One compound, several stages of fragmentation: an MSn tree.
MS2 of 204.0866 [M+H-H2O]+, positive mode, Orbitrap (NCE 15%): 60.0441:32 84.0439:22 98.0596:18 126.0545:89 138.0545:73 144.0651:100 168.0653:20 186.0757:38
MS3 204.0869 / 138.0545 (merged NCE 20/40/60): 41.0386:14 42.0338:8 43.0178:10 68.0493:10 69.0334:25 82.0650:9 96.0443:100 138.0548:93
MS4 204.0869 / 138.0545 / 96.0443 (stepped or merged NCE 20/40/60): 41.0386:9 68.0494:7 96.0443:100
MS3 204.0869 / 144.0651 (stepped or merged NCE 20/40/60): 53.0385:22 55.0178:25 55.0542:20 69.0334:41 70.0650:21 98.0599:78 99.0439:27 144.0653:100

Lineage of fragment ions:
C8H14NO5+, minus CH6O3 gives C7H8NO2+, minus C2H2O gives C5H6NO+
C8H14NO5+, minus C2H4O2 gives C6H10NO3+
- Formula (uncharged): C8H15NO6
- Based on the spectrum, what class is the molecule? Organic oxygen compounds / Organooxygen compounds
- Can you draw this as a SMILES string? CC(=O)NC(C=O)C(O)C(O)C(O)CO
- Which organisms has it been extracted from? Phaseolus vulgaris, Homo sapiens
